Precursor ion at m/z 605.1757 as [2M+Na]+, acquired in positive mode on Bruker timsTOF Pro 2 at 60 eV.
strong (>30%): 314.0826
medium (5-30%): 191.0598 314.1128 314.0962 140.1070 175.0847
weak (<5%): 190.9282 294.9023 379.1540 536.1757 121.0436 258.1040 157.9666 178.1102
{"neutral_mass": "291.0929", "precursor_ion": "C30H34N2NaO6S2+", "formula": "C15H17NO3S", "rdbe": "8", "smiles": "COc1ccc2oc(C)c(C(=O)N3CCSCC3)c2c1"}
